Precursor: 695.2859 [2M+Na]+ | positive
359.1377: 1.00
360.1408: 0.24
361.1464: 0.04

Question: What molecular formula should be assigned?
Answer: C20H20N2O3
Question: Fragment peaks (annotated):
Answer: 359.1377 C20H20N2NaO3+
Question: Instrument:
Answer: Bruker timsTOF Pro 2
Question: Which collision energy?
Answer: 40 eV
Question: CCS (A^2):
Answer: 258.3
